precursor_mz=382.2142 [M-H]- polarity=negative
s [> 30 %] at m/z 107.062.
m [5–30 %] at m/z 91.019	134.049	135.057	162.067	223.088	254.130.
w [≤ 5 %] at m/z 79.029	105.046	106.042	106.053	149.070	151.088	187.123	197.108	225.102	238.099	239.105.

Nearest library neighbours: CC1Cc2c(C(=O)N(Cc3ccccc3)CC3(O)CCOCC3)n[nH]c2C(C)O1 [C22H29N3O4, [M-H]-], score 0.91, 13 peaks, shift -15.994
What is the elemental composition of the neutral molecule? C22H29N3O3
Unsaturation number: 10
Structural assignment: CC1Cc2c(C(=O)N(Cc3ccccc3)CC3(O)CCCC3)n[nH]c2C(C)O1
Which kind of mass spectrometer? Bruker timsTOF Pro 2
CE: 60 eV
Collision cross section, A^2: 201.8
